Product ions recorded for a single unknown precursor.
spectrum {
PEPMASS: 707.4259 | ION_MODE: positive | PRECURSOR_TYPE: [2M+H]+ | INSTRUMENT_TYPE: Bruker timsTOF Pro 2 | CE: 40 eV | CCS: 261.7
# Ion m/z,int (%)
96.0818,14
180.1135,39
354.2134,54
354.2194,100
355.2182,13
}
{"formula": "C21H27N3O2", "smiles": "Cc1nnc(C23CCC2CCN3C(=O)Cc2ccc(C(C)(C)C)cc2)o1"}
